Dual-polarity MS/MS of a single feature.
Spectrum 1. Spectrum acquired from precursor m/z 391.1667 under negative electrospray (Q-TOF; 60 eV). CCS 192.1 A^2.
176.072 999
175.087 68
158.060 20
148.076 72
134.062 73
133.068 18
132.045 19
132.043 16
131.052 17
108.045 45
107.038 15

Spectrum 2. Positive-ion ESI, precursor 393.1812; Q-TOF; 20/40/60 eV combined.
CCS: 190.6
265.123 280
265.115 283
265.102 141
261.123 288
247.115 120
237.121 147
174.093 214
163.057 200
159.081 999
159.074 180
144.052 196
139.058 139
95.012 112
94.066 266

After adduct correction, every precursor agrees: 392.1740 from 391.1667 as [M-H]-, 392.1739 from 393.1812 as [M+H]+.
Question: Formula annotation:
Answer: C23H24N2O4
Question: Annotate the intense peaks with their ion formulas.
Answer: from the [M-H]- precursor, 176.072 C10H10NO2-, 175.087 C10H11N2O-, 148.076 C9H10NO-, 134.062 C8H8NO-, 108.045 C6H6NO-
Question: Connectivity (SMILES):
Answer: Cc1c(C(C)NC(=O)COc2cccc(N3CCCC3=O)c2)oc2ccccc12
